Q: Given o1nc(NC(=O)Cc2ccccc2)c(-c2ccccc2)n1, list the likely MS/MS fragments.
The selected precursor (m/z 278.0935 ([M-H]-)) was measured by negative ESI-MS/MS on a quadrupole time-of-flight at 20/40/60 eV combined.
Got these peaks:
{"peaks": [[117.0350, 9, "C8H5O-"], [159.0566, 100], [175.0516, 51], [278.0939, 48, "C16H12N3O2-"]]}
